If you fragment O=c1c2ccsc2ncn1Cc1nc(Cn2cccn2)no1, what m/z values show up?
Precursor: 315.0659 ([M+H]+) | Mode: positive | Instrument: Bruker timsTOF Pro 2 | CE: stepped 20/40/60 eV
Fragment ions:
<mz>123.067 135.002 165.012 81.045 315.066 193.007 96.056 135.986</mz>
<rel>100 27 17 11 10 7 7 2</rel>
<assignment>"C5H7N4+" "C6H3N2S+" "C7H5N2OS+" "C4H5N2+" "C13H11N6O2S+" "" "" "C6H2NOS+"</assignment>
CCS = 164.2
